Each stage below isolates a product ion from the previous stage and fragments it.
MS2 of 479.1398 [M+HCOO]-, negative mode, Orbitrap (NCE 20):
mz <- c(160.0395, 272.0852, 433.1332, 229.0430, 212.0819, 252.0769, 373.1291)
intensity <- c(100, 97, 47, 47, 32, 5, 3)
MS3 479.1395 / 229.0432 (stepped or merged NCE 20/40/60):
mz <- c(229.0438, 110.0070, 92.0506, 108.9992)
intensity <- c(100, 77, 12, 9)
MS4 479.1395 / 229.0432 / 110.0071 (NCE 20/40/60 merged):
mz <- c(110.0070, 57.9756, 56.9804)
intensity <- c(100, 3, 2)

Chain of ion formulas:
C24H23N4O5S-, minus C12H14N2O4 gives C12H9N2OS-, minus C7H5NO gives C5H4NS-
Question: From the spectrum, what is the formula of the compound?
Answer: C23H22N4O3S
Question: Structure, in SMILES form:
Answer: O=C(CNC(=O)c1ccccc1)NCCSc1ccc(C(=O)Nc2ccccc2)cn1
Question: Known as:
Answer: N-PHENYL-6-({2-[2-(PHENYLFORMAMIDO)ACETAMIDO]ETHYL}SULFANYL)PYRIDINE-3-CARBOXAMIDE
